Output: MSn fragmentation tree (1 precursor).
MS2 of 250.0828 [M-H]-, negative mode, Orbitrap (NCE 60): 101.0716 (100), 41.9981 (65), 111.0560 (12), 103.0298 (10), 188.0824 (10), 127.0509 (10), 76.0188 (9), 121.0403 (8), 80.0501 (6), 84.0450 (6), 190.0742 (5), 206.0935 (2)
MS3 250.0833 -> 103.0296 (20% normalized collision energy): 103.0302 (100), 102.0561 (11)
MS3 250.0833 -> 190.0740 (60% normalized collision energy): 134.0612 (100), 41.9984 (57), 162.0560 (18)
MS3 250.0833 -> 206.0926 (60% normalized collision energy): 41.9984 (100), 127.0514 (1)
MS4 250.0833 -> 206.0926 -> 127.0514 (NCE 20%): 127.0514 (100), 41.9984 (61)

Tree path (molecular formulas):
C11H12N3O4- -(C5H9NO4)-> C6H3N2-
C11H12N3O4- -(CH2NO2)-> C10H10N2O2-
C11H12N3O4- -(CO2)-> C10H12N3O2- -(C5H5N)-> C5H7N2O2-
FORMULA: C11H13N3O4
SMILES: CC(C)(NC(=O)c1ccc(C(=O)O)cn1)C(N)=O
